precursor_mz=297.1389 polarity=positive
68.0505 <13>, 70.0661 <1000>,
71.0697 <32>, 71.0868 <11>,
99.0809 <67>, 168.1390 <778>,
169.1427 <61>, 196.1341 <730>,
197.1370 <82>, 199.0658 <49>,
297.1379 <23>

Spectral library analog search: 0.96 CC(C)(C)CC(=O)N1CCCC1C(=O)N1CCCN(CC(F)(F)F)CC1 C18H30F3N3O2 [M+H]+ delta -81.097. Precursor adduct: [M+H]+. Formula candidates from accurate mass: C10H21FN4O3S (-0.7 ppm), C18H17FN2O (-2.9 ppm), C13H20N4O2S (+3.1 ppm), C12H22ClFN2O3 (+4.5 ppm), C8H21ClN8S (+6.0 ppm); 28 CHNOPSFCl formulas within 10 ppm. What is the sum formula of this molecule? C13H20N4O2S. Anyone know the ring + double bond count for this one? 6. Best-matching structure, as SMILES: CC(C)(C)CC(=O)N1CCCC1C(=O)Nc1nncs1. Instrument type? Bruker timsTOF Pro 2. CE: stepped 20/40/60 eV. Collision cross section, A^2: 167.8.
